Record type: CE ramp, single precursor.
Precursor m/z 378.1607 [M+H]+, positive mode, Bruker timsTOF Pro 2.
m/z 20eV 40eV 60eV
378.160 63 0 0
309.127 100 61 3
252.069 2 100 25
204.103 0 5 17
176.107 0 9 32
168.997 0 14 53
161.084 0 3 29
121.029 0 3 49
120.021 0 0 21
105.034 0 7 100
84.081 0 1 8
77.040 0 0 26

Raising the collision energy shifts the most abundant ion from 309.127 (C15H21N2O3S+) to 105.034 (C7H5O+).
{"fragments": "309.127 C15H21N2O3S+, 252.069 C12H14NO3S+, 168.997 C7H5O3S+, 105.034 C7H5O+, 77.040 C6H5+", "formula": "C17H23N5O3S", "smiles": "O=S(=O)(c1cccc(C(=O)NCCCn2cncn2)c1)N1CCCCC1"}
